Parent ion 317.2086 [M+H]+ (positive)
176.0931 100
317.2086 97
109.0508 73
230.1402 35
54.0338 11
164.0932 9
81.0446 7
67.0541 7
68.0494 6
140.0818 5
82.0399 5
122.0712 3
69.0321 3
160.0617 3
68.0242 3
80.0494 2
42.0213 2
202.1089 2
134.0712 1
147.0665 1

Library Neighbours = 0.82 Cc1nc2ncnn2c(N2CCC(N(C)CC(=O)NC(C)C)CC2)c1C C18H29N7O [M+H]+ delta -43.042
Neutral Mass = 316.2012
Formula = C16H24N6O
Fragments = 230.1402 C12H16N5+; 176.0931 C8H10N5+; 164.0932 C7H10N5+; 68.0494 C4H6N+; 67.0541 C5H7+; 54.0338 C3H4N+
Smiles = Cc1nc2ncnn2c(N2CCC(N3CCC(O)C3)CC2)c1C
Instrument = Orbitrap ID-X, MSn scans merged into one pseudo-MS2
Collision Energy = merged NCE 20/40/45/60
